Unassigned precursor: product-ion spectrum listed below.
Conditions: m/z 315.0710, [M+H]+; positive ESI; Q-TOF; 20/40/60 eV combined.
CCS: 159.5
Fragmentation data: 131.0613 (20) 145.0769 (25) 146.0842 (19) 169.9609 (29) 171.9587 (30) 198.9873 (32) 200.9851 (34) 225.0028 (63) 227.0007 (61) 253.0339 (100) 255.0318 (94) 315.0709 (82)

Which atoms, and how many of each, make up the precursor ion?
C13H20BrN2O2+
Annotate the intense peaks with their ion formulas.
253.0339 C11H14BrN2+, 225.0028 C9H10BrN2+, 198.9873 C7H8BrN2+
Propose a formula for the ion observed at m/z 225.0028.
C9H10BrN2+
Assigned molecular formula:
C13H19BrN2O2
Proposed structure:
Cc1cc(Br)cnc1N1CCCC(OCCO)C1
